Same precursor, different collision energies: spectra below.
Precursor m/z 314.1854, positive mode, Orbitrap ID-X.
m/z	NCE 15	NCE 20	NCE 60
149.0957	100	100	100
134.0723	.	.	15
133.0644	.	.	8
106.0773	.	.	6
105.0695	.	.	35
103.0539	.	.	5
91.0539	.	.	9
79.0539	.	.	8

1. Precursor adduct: [M+H]+
2. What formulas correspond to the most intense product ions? 149.0957 C10H13O+, 105.0695 C8H9+
3. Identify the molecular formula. C18H23N3O2
4. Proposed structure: COc1c(C)cc(CN(C)C(=O)c2n[nH]c3c2CCC3)cc1C
